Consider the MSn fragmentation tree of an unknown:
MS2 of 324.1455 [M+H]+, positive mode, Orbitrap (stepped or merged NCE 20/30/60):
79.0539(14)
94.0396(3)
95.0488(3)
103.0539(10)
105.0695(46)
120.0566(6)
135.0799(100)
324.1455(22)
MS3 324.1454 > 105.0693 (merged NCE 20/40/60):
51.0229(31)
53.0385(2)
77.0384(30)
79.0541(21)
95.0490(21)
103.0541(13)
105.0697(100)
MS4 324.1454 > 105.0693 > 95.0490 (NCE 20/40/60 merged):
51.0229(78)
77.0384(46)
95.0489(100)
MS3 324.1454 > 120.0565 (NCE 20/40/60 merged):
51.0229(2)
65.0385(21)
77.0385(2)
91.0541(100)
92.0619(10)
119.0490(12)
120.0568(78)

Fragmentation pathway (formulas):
C17H18N5O2+ -(C9H9N5O2)-> C8H9+
C17H18N5O2+ -(C11H12N2O2)-> C6H6N3+
Q: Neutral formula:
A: C17H17N5O2
Q: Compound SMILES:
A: COc1ccccc1CCNC(=O)c1ccc(-n2cccn2)nn1
